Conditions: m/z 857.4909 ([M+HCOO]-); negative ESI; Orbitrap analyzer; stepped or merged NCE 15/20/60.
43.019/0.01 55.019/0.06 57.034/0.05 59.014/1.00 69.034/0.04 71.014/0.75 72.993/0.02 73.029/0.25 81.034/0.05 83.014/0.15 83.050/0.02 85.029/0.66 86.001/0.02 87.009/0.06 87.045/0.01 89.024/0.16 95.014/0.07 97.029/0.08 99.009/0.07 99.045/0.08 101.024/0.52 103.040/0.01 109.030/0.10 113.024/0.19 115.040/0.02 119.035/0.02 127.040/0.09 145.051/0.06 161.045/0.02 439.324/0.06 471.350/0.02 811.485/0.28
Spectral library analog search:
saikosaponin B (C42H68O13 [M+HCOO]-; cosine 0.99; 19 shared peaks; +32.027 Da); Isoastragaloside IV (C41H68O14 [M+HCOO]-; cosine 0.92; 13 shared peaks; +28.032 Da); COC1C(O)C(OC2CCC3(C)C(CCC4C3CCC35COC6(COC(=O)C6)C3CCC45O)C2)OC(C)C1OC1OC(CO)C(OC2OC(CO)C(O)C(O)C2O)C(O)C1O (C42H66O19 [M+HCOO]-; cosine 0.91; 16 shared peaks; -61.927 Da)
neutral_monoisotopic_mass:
812.4922
What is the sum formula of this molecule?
C43H72O14
Can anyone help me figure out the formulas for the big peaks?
85.029 C4H5O2-, 71.014 C3H3O2-, 59.014 C2H3O2-
Class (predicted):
Lipids and lipid-like molecules / Prenol lipids
Natural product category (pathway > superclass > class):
Terpenoids / Triterpenoids
Best-matching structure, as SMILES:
COC1C=C2C3CC(C)(C)CCC3(CO)C(O)CC2(C)C2(C)CCC3C(C)(CO)C(OC4OC(C)C(O)C(OC5OC(CO)C(O)C(O)C5O)C4O)CCC3(C)C12
